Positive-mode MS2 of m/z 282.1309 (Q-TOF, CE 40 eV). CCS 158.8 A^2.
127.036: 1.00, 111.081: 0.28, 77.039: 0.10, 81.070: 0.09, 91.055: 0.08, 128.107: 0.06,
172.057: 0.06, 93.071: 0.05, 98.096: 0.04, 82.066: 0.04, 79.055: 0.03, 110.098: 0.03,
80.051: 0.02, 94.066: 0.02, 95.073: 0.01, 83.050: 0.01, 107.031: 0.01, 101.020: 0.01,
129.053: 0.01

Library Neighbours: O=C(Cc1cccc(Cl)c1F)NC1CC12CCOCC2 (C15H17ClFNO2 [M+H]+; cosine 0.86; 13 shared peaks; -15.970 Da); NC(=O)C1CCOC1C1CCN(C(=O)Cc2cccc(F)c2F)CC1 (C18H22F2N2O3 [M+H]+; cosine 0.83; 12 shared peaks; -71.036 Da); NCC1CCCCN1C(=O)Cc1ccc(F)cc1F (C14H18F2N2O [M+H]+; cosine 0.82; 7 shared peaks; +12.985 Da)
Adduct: [M+H]+
Neutral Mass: 281.1227
Formula: C15H17F2NO2
Precursor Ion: C15H18F2NO2+
Smiles: O=C(Cc1cccc(F)c1F)NC1CC12CCOCC2
